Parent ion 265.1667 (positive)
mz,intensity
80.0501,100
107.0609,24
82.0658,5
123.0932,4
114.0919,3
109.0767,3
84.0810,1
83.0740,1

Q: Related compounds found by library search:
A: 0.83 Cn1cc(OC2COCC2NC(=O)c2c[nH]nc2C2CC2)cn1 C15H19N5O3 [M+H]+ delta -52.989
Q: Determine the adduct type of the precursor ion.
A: [M+H]+
Q: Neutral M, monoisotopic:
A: 264.1586
Q: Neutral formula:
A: C13H20N4O2
Q: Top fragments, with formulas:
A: 107.0609 C6H7N2+, 82.0658 C5H8N+, 80.0501 C5H6N+
Q: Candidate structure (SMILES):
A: COCC1(C(N)=O)CCCN1Cc1cnc(C)nc1
Q: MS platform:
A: Bruker timsTOF Pro 2
Q: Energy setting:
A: 60 eV
Q: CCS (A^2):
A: 161.8
